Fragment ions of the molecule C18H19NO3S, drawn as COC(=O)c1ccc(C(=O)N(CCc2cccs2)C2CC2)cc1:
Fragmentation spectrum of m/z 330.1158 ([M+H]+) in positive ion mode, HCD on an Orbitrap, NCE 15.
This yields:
| mz | INTENSITY | Annotation |
| --- | --- | --- |
| 135.0440 | 1.00 | C8H7O2+ |
| 151.0575 | 0.78 | C9H11S+ |
| 208.0791 | 0.69 |  |
| 330.1136 | 0.28 |  |
